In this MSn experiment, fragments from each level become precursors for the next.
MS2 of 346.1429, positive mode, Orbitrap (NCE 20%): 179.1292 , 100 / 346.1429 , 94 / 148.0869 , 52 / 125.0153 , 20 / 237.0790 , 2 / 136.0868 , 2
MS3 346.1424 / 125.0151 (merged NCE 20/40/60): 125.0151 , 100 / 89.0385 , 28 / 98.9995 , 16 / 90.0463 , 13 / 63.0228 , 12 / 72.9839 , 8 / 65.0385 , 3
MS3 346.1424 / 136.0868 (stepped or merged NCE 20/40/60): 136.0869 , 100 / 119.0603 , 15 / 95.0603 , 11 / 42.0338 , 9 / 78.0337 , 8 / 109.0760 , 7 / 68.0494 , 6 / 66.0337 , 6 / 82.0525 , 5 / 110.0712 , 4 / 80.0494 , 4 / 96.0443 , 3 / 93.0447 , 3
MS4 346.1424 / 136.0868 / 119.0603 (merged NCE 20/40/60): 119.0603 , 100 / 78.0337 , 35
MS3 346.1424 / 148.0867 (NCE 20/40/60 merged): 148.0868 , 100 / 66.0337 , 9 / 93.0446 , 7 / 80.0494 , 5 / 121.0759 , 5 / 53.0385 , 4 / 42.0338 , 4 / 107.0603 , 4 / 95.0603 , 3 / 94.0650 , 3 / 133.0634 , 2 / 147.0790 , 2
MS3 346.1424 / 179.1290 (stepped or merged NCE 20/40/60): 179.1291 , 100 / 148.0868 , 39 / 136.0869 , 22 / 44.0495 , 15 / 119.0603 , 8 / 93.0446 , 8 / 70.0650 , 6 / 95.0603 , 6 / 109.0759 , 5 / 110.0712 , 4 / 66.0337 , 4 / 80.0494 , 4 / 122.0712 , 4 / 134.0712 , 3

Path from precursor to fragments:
C17H21ClN5O+, minus C10H15N5O gives C7H6Cl+
C17H21ClN5O+, minus C10H11ClN2O gives C7H10N3+, minus H3N gives C7H7N2+
C17H21ClN5O+, minus C9H11ClN2O gives C8H10N3+
C17H21ClN5O+, minus C8H6ClNO gives C9H15N4+
Q: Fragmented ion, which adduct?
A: [M+H]+
Q: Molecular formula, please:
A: C17H20ClN5O
Q: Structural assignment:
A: Cc1ccc(N2CC(N(C)C(=O)NCc3ccc(Cl)cc3)C2)nn1
